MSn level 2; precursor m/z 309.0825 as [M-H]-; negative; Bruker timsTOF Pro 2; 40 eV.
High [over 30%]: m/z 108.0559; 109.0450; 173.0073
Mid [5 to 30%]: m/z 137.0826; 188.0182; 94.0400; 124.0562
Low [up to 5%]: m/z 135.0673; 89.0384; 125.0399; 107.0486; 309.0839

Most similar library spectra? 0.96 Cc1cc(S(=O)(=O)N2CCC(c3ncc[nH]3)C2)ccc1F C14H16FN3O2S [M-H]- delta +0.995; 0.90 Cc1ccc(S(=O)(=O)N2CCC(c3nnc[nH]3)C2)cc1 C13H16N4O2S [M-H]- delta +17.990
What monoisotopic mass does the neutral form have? 310.0900
Candidate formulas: C13H15FN4O2S (-0.6 ppm), C13H18N4OS2 (-7.8 ppm), C17H15N2O2P (+8.6 ppm); 57 CHNOPSFCl formulas within 10 ppm
What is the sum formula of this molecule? C13H15FN4O2S
What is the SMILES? c1(S(=O)(=O)N2CCC(c3nnc[nH]3)C2)cc(C)cc(F)c1
